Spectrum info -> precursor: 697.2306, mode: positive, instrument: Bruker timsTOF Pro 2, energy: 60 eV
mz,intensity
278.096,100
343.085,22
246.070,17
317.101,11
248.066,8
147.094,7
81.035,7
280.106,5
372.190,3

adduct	[2M+Na]+
formula	C14H19N5O3S
fragments	278.096 C13H16N3O2S+, 81.035 C5H5O+
name	[3-({4-[(furan-2-yl)methyl]-5-(propan-2-yl)-4H-1,2,4-triazol-3-yl}sulfanyl)propanoyl]urea
smiles	NC(=O)NC(=O)CCSc1nnc(C(C)C)n1Cc1ccco1
